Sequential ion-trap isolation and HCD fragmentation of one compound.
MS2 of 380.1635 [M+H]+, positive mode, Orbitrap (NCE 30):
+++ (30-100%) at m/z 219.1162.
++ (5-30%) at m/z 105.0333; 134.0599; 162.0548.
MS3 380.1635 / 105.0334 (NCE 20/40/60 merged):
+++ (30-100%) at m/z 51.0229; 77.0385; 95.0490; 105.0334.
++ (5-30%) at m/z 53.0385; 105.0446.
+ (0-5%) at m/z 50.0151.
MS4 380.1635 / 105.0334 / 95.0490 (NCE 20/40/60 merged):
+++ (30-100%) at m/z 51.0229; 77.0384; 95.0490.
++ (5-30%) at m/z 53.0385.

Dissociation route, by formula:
C18H26N3O4S+, minus C11H21N3O3S gives C7H5O+
1. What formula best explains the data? C18H25N3O4S
2. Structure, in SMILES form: O=C(NCC(=O)N1CCN(C2CCS(=O)(=O)CC2)CC1)c1ccccc1
3. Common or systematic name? N-(2-(4-(1,1-dioxidotetrahydro-2H-thiopyran-4-yl)piperazin-1-yl)-2-oxoethyl)benzamide
